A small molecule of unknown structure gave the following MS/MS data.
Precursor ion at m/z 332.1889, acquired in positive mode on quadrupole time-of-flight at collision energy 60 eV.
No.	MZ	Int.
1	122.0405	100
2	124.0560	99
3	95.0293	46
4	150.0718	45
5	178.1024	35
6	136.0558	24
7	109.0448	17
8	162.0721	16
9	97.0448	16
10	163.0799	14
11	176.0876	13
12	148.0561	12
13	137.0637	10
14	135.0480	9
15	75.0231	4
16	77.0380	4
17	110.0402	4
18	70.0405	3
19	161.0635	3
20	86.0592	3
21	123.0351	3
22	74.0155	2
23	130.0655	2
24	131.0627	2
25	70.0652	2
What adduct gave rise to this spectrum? [M+H]+. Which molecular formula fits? C17H22FN5O. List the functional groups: amide; aniline nitrogen; benzene ring; piperidine; aryl fluoride. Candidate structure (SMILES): c1cc(N2CCC(N(C)C(=O)CCn3cncn3)CC2)ccc1F.
